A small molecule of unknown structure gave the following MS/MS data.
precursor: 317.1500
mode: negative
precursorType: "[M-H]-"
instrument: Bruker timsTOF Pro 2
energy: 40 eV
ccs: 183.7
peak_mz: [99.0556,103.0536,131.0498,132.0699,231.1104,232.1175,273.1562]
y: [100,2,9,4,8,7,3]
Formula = C17H22N2O4
Groups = carboxylic acid; amide; lactam; benzene ring
Smiles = CC(C)N1CCC(NC(=O)CCc2ccc(C(=O)O)cc2)C1=O
Name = 4-(2-{[2-oxo-1-(propan-2-yl)pyrrolidin-3-yl]carbamoyl}ethyl)benzoic acid
